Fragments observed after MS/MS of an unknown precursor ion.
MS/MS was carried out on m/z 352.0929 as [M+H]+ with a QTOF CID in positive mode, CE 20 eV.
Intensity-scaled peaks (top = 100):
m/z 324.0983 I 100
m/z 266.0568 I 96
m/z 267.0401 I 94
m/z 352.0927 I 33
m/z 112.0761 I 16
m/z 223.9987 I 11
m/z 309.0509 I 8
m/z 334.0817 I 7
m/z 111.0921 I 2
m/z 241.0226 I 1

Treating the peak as [M+H]+ leaves a neutral of 352.0929 - 1.0073 = 351.0856 Da.
formula_candidates=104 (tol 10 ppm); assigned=C16H15F2N3O2S; error=+0.9 ppm; rdbe=10
Given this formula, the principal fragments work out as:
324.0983 C15H16F2N3OS+, loss of carbon monoxide (CO)
267.0401 C12H9F2N2OS+, loss of C4H7NO
266.0568 C12H10F2N3S+, loss of C4H6O2
223.9987 C10H4F2NOS+, loss of C6H12N2O
112.0761 C6H10NO+, loss of C10H6F2N2OS
Pieces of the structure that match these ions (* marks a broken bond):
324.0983 *NCCN(C(=O)c1csc(-c2ccc(F)c(F)c2)n1)C(*)(C)C
267.0401 *CCN(*)C(=O)c1csc(-c2ccc(F)c(F)c2)n1
223.9987 *C(=O)c1csc(-c2ccc(F)c(F)c2)n1
112.0761 *CCNC(=O)C(*)(C)C
Spectrum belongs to 4-[2-(3,4-difluorophenyl)-1,3-thiazole-4-carbonyl]-3,3-dimethylpiperazin-2-one (C16H15F2N3O2S); structure given as CC1(C)C(=O)NCCN1C(=O)c1csc(-c2ccc(F)c(F)c2)n1.
